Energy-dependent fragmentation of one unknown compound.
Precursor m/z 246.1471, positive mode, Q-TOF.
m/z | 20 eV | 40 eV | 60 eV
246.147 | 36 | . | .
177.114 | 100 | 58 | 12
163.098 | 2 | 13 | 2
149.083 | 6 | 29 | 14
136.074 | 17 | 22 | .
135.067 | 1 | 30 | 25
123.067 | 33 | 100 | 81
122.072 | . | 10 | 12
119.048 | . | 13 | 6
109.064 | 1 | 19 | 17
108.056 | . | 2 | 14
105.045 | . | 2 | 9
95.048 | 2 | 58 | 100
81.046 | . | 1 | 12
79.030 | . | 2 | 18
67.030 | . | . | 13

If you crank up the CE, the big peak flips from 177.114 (C9H13N4+) to 95.048 (C4H5N3+).
Adduct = [M+H]+
Formula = C11H15N7
Smiles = Nc1cc(N2CCC(n3ccnn3)CC2)ncn1
